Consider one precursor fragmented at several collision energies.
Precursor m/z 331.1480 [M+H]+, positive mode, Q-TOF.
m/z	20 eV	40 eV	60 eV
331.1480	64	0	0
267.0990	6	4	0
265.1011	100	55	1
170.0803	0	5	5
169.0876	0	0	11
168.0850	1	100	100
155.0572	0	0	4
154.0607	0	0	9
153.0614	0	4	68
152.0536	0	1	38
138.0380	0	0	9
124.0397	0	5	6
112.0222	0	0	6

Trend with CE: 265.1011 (C13H17N2O2S+) dominant early, 168.0850 (C9H14NS+) dominant late.
Annotate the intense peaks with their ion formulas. 265.1011 C13H17N2O2S+, 168.0850 C9H14NS+, 153.0614 C8H11NS+, 152.0536 C8H10NS+
From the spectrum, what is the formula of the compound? C18H22N2O2S
Q: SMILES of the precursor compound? CC(c1nc(C(C)(C)C)cs1)N1C(=O)C2C3C=CC(C3)C2C1=O
Identify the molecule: (1R,2R,6S,7S)-4-[1-(4-tert-butyl-1,3-thiazol-2-yl)ethyl]-4-azatricyclo[5.2.1.0,2,6]dec-8-ene-3,5-dione
